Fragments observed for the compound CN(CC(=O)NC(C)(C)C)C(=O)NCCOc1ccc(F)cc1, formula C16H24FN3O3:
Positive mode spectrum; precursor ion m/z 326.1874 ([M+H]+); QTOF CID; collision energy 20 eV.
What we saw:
145.135 <999> = C7H17N2O+, 253.097 <298>, 225.101 <57>, 89.071 <55> = C3H9N2O+, 139.066 <40>, 216.140 <32>
Collision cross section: 185.4
